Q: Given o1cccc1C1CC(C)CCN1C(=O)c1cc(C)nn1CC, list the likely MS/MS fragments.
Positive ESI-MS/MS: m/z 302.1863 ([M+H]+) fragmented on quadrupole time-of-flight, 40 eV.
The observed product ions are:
109.0405  999
137.0720  187
81.0344  84
149.0972  75
138.0696  42
131.0865  32
93.0705  32
302.1872  30
98.0971  23
91.0549  23
107.0500  22
111.0925  21
121.0665  21
